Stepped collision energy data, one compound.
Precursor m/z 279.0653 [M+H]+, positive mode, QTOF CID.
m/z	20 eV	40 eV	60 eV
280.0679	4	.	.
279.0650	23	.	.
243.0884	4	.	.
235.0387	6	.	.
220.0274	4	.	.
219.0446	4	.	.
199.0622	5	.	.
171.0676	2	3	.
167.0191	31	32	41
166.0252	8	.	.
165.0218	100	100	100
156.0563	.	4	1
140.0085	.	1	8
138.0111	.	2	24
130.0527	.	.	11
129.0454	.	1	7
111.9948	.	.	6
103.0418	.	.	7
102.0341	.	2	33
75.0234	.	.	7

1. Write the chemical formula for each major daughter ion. 165.0218 C8H6ClN2+, 130.0527 C8H6N2+, 102.0341 C7H4N+
2. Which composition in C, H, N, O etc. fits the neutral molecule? C12H11ClN4O2
3. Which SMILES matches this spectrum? COCc1noc(Cc2c[nH]c3nccc(Cl)c23)n1
